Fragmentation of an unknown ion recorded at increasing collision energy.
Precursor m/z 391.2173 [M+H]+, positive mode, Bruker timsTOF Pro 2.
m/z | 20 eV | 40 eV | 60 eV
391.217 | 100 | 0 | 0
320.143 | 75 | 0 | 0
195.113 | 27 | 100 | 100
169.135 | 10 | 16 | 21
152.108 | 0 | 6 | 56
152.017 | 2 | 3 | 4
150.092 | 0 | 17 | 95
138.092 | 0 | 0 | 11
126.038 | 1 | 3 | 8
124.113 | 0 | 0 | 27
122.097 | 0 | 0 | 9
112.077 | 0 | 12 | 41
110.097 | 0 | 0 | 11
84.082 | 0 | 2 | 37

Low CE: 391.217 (C20H31N4O2S+) most intense. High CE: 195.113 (C10H15N2O2+) most intense.
fragments	320.143 C16H22N3O2S+, 195.113 C10H15N2O2+, 169.135 C9H17N2O+, 152.108 C9H14NO+, 150.092 C9H12NO+, 138.092 C8H12NO+, 124.113 C8H14N+, 112.077 C6H10NO+
formula	C20H30N4O2S
smiles	O=C1CC(C2CCCCN2C(=O)NCC(c2cccs2)N2CCCC2)CN1
